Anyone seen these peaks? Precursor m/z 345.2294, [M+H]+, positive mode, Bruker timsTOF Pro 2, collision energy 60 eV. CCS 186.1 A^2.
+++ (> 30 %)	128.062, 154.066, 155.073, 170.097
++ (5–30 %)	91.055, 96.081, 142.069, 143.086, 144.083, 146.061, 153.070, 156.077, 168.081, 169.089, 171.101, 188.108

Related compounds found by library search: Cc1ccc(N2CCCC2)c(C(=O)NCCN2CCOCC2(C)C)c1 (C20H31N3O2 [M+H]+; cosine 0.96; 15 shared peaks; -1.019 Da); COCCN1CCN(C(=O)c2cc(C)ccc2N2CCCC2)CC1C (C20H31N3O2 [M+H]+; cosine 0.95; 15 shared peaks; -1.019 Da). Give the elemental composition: C19H28N4O2. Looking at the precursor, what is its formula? C19H29N4O2+. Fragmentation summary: 170.097 C12H12N+; 155.073 C11H9N+; 154.066 C11H8N+. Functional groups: amide, tertiary amine, aniline nitrogen, benzene ring, piperidine, pyrrolidine. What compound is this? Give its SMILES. Cc1ccc(N2CCCC2)c(C(=O)NC2CCCN(CC(N)=O)C2)c1.
